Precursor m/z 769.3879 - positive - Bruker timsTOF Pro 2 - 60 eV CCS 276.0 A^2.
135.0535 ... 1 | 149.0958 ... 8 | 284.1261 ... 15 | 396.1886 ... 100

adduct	[2M+Na]+
formula	C20H27N3O4
fragments	396.1886 C20H27N3NaO4+, 284.1261 C15H19NNaO3+, 149.0958 C10H13O+
groups	amide, methoxy, benzene ring, morpholine
smiles	COc1ccc(C(C)(C)C(=O)N2CCOC(c3noc(C(C)C)n3)C2)cc1
